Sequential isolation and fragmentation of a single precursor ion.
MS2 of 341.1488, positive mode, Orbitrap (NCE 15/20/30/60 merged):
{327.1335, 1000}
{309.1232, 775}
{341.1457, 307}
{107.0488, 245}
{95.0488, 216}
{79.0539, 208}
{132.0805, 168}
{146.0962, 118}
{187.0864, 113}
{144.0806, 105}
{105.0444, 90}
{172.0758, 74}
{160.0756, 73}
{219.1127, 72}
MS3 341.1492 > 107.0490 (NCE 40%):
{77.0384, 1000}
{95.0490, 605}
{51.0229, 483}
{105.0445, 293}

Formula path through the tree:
C19H21N2O4+ -(C12H14N2O3)-> C7H7O+
Adduct	[M+H]+
Formula	C19H20N2O4
Smiles	c1(OCC(=O)Nc2ccc3c(c2)CN(C(=O)OC)CC3)ccccc1
